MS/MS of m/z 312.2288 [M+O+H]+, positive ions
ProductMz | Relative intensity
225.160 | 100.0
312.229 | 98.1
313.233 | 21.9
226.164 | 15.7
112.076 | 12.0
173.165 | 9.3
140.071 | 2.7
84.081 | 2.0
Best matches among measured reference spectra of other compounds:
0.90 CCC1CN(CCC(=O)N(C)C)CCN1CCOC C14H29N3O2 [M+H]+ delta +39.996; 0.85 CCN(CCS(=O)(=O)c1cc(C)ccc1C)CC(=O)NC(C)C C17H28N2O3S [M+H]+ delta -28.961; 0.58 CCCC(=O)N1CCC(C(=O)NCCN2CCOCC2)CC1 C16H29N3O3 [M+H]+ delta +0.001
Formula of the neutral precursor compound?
C16H29N3O2
Deduce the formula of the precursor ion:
C16H30N3O3+
Formula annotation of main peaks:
225.160 C12H21N2O2+, 112.076 C6H10NO+
Identify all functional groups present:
amide, lactam, tertiary amine, pyrrolidine
Give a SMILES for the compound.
CCN(CCCN1CCCC1)C(=O)CN1CCCCC1=O
MS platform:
Bruker timsTOF Pro 2
Energy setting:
20 eV
Collision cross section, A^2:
169.5
